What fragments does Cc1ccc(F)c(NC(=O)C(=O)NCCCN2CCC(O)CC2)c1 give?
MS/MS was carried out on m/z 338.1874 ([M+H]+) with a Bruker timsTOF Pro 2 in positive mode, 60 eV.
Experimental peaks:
HIGH (30-100%): [97.0453 [C6H6F+]; 98.0968 [C6H12N+]; 114.0918 [C6H12NO+]; 124.0564 [C7H7FN+]; 152.0514 [C8H7FNO+]; 167.1189; 185.1288 [C9H17N2O2+]]
MID (5-30%): [70.0660 [C4H8N+]; 77.0398; 96.0813 [C6H10N+]; 104.0497 [C7H6N+]; 126.0725 [C7H9FN+]]
Collision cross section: 185.1
